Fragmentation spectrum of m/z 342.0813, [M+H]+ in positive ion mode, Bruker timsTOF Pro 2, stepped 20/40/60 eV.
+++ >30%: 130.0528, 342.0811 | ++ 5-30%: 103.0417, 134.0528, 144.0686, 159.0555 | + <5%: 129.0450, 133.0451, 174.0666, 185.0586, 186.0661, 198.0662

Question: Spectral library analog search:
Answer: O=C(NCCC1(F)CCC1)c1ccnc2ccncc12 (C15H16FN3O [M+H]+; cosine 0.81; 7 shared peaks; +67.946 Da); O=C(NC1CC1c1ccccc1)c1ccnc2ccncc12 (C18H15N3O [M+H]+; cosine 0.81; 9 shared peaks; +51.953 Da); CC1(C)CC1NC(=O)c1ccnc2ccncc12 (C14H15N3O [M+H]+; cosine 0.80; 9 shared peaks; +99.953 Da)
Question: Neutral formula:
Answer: C18H13ClFN3O
Question: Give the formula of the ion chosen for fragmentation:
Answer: C18H14ClFN3O+
Question: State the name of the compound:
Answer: N-[(1R,2S)-2-(4-chloro-3-fluorophenyl)cyclopropyl]-1,6-naphthyridine-4-carboxamide
Question: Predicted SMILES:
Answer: n1ccc2nccc(C(=O)NC3CC3c3ccc(Cl)c(F)c3)c2c1
